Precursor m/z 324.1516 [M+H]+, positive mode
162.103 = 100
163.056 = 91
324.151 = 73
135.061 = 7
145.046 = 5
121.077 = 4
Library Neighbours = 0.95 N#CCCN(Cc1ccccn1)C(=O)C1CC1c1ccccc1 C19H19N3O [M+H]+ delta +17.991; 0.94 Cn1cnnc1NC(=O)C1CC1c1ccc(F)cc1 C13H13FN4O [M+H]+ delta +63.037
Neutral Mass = 323.1434
Formula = C19H18FN3O
Precursor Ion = C19H19FN3O+
Fragments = 163.056 C10H8FO+, 145.046 C10H6F+, 135.061 C9H8F+, 121.077 C7H9N2+
Smiles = c1c(F)cccc1C1CC1C(=O)N(CCC#N)Cc1ccccn1
Instrument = Bruker timsTOF Pro 2
Collision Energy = 20 eV
Ccs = 176.0
